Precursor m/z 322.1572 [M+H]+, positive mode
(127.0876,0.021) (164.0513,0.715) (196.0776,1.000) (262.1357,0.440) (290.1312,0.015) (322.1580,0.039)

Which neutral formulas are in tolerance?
C8H22ClF2N7O2 (+2.4 ppm), C16H20FN3O3 (+3.3 ppm), C13H25Cl2N5 (+3.8 ppm), C10H21FN7O2P (+6.5 ppm); 35 CHNOPSFCl formulas within 10 ppm
Chemical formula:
C16H20FN3O3
Product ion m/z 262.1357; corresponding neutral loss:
C2H4O2
Annotated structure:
COC(=O)c1cc(F)c(C)c(NCc2nnc(C(C)(C)C)o2)c1
Chemical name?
methyl 3-{[(5-tert-butyl-1,3,4-oxadiazol-2-yl)methyl]amino}-5-fluoro-4-methylbenzoate
Instrument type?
Bruker timsTOF Pro 2
Energy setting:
20 eV
CCS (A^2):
178.1
